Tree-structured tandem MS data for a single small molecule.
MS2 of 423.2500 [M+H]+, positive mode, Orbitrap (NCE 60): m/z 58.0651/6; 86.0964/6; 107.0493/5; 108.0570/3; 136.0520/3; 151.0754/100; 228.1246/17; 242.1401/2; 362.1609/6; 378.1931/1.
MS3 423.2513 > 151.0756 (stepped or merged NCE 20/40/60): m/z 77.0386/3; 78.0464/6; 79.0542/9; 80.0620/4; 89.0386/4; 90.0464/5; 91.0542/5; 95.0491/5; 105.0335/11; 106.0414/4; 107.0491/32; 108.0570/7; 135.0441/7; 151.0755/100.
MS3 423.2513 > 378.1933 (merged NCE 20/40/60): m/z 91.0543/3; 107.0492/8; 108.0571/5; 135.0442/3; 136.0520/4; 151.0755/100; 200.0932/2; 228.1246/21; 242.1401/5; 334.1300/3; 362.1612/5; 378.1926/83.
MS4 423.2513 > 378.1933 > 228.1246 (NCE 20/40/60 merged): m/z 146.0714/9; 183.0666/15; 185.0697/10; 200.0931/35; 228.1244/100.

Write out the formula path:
C23H31N6O2+ -(C14H20N6)-> C9H11O2+
C23H31N6O2+ -(C2H7N)-> C21H24N5O2+ -(C9H10O2)-> C12H14N5+
Question: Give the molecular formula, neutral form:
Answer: C23H30N6O2
Question: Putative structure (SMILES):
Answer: COc1ccc(Cc2nc3c4c(C)c(C)n(CCCN(C)C)c4ncn3n2)cc1OC
